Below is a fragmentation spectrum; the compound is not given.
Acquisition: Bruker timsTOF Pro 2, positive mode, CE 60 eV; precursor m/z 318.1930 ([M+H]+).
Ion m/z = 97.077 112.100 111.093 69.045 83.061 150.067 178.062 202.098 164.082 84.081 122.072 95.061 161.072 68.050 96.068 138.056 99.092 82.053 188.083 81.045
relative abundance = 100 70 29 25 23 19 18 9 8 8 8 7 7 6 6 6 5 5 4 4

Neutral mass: 317.1852
Which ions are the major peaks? 112.100 C6H12N2+; 111.093 C6H11N2+; 97.077 C5H9N2+; 83.061 C4H7N2+; 69.045 C3H5N2+
Predicted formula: C16H23N5O2
rdbe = 8
Canonical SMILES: CCN1CCN(C(=O)c2cc(C(C)C)on2)CC1c1ncc[nH]1
